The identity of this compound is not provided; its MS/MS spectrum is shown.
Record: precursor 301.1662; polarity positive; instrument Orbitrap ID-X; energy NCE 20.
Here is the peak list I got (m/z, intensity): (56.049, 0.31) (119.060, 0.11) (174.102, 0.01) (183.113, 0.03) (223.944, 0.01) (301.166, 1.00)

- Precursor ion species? [M+H]+
- Composition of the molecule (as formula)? C16H20N4O2
- SMILES: O=C(NC1CCOCC1)N1CC(n2cnc3ccccc32)C1
